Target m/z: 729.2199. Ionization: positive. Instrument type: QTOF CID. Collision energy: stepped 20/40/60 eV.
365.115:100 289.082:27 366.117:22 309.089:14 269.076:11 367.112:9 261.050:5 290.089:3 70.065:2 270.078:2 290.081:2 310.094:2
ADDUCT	[2M+H]+
FORMULA	C15H19F3N2O3S
FRAGMENTS	261.050 C10H11F2N2O2S+
DIAGNOSTIC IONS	70.065 = pyrrolinium (proline/pyrrolidine immonium)
RDBE	6
SMILES	CCC(=O)N1CCC(Nc2ccc(S(C)(=O)=O)cc2C(F)(F)F)C1
NAME	1-(3-{[4-methanesulfonyl-2-(trifluoromethyl)phenyl]amino}pyrrolidin-1-yl)propan-1-one
